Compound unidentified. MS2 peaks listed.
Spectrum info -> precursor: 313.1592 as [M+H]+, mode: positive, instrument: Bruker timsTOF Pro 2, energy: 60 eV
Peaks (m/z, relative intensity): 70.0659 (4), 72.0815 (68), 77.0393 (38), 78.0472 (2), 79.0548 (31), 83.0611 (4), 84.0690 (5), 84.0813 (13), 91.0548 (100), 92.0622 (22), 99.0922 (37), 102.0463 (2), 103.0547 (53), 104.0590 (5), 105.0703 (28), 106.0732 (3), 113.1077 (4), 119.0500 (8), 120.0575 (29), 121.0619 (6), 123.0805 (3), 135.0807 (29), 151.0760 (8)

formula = C15H24N2O3S
smiles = C(C)N1CCN(S(=O)(=O)c2cc(C)c(OC)cc2C)CC1
